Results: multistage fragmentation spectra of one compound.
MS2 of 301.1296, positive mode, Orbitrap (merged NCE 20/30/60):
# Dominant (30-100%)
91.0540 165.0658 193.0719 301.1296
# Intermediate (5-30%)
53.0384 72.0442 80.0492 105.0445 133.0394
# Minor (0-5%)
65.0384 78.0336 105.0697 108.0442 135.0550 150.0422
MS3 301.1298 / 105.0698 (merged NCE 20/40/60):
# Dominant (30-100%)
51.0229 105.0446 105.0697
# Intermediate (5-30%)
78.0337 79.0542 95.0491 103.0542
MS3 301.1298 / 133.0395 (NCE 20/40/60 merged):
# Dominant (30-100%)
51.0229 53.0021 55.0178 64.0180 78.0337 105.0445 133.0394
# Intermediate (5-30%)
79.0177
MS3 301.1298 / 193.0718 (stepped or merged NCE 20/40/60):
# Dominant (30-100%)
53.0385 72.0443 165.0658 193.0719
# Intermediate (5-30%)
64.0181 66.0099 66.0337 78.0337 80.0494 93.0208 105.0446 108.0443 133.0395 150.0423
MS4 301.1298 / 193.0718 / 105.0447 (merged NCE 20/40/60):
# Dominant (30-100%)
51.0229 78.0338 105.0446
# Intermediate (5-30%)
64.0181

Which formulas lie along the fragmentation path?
C15H17N4O3+, minus C7H8N4O3 gives C8H9+
C15H17N4O3+, minus C7H8O gives C8H9N4O2+
ADDUCT	[M+H]+
FORMULA	C15H16N4O3
SMILES	COc1nc(OC)c2c(COCc3ccccc3)[nH]nc2n1
